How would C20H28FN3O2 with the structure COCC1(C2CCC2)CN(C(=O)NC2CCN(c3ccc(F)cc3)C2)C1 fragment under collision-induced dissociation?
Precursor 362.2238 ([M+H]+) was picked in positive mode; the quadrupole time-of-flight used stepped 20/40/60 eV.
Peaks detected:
tall (> 30 %): 156.139 [C9H18NO+],164.088 [C10H11FN+],207.093 [C11H12FN2O+],362.224 [C20H29FN3O2+]. medium (5–30 %): 77.039 [C6H5+],79.054 [C6H7+],91.054 [C7H7+],95.029 [C6H4F+],95.086 [C7H11+],122.040 [C7H5FN+],136.056 [C8H7FN+],162.072 [C10H9FN+],179.062 [C9H8FN2O+]. short (≤ 5 %): 81.070 [C6H9+],93.070 [C7H9+],105.070 [C8H9+].
Ion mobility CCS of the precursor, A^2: 192.7
